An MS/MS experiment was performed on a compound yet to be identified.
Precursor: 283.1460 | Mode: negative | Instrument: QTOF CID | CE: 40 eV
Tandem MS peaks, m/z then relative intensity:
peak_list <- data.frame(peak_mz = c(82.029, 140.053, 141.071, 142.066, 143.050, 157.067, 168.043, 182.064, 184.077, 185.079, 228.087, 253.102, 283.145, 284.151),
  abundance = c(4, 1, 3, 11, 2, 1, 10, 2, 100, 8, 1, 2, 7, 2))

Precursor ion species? [M-H]-. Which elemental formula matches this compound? C17H20N2O2. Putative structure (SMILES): CCC(C)NC(=O)c1cc(-c2ccccc2)c(C)[nH]c1=O.
